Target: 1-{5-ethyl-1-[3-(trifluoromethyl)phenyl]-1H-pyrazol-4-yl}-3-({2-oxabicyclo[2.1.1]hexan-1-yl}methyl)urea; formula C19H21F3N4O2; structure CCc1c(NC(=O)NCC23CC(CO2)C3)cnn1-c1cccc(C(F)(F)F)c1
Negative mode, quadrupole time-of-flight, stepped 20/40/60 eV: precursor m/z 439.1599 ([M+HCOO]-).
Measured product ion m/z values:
- 198.041 | 20
- 207.074 | 5 = C11H9F2N2-
- 227.081 | 8 = C11H10F3N2-
- 254.092 | 18 = C12H11F3N3-
- 280.071 | 3 = C13H9F3N3O-
- 393.155 | 100 = C19H20F3N4O2-
CCS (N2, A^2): 207.8
